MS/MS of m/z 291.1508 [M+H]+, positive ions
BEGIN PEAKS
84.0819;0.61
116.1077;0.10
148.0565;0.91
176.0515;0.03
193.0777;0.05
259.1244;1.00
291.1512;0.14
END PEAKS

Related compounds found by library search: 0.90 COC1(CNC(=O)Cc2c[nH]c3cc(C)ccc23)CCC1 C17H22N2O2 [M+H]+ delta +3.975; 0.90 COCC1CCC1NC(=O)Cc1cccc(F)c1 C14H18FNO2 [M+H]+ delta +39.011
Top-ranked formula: C16H19FN2O2
Can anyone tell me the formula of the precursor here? C16H20FN2O2+
Interpreted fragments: 259.1244 C15H16FN2O+; 193.0777 C10H10FN2O+; 148.0565 C9H7FN+; 116.1077 C6H14NO+; 84.0819 C5H10N+
What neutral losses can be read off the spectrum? CH4O (methanol) to 259.1244
Identify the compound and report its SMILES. COCC1CCC1NC(=O)Cc1c[nH]c2cc(F)ccc12
Which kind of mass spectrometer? Bruker timsTOF Pro 2
Which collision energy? 20 eV
CCS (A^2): 166.5
